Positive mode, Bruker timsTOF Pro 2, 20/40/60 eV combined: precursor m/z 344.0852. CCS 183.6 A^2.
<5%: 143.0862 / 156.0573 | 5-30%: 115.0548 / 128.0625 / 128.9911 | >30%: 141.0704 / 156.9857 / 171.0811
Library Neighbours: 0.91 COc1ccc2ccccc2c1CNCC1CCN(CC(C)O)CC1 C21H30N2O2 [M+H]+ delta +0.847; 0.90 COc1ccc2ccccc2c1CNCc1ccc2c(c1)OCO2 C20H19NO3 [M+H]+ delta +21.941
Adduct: [M+H]+
Neutral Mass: 343.0775
Formula: C19H15ClFNO2
Precursor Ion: C19H16ClFNO2+
Fragments: 156.9857 C7H3ClFO+, 141.0704 C11H9+, 115.0548 C9H7+
Smiles: COc1ccc2ccccc2c1CNC(=O)c1ccc(F)cc1Cl
Name: 2-chloro-4-fluoro-N-[(2-methoxynaphthalen-1-yl)methyl]benzamide
